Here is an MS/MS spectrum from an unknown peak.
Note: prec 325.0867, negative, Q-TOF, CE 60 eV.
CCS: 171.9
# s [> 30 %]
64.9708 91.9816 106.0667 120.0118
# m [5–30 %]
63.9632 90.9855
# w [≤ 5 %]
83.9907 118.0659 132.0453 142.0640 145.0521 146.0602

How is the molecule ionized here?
[M-H]-
What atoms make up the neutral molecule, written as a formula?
C14H18N2O5S
SMILES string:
Cc1ccc(C(=O)O)cc1NC(=O)CCN1CCCS1(=O)=O
